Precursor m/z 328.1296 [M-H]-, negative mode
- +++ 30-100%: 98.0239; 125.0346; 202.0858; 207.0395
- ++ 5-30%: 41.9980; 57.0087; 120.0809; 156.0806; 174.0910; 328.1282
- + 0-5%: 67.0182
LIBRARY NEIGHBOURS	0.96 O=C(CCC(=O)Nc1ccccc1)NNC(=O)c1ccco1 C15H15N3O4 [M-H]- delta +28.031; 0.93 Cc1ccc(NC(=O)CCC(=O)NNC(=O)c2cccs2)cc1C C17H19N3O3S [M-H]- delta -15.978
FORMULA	C17H19N3O4
FRAGMENTS	207.0395 C9H7N2O4-; 202.0858 C12H12NO2-; 174.0910 C11H12NO-; 156.0806 C11H10N-; 125.0346 C5H5N2O2-; 98.0239 C4H4NO2-; 57.0087 CHN2O-; 41.9980 CNO-
SMILES	Cc1ccc(NC(=O)CCC(=O)NNC(=O)c2ccco2)c(C)c1
NAME	N-(2,4-dimethylphenyl)-4-[2-(2-furoyl)hydrazino]-4-oxobutanamide
INSTRUMENT	Orbitrap ID-X
COLLISION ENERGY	stepped or merged NCE 20/30/60
